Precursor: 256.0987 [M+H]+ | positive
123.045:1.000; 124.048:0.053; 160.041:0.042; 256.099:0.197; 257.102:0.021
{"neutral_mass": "255.0907", "formula": "C12H14FNO4", "smiles": "Cc1cc(C)c(C(=O)N2CCC(F)(C(=O)O)C2)o1", "instrument": "Bruker timsTOF Pro 2", "collision_energy": "20 eV", "ccs": "155.1"}
